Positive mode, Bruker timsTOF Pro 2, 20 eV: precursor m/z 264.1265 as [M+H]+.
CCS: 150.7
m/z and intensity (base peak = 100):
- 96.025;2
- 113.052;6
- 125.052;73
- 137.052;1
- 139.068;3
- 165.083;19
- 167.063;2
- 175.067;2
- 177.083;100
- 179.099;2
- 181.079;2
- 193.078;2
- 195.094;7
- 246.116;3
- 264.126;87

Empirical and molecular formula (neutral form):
C12H14FN5O
SMILES:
OC1(Cn2ccnn2)CCN(c2ncccc2F)C1
